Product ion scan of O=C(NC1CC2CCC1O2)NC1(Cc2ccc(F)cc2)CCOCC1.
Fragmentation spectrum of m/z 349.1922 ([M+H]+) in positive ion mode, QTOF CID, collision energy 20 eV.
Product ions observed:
97.065;4
109.045;2
114.092;100
147.062;9
157.098;37
175.092;11
193.103;21
210.130;66
349.192;23
